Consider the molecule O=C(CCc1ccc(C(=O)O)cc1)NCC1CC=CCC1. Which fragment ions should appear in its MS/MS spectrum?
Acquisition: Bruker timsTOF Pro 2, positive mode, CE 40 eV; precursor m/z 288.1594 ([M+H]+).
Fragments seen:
S > 30 %: 95.086 131.050 105.070 149.060 135.044. M 5–30 %: 67.054 112.112 103.055.
Collision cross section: 172.3
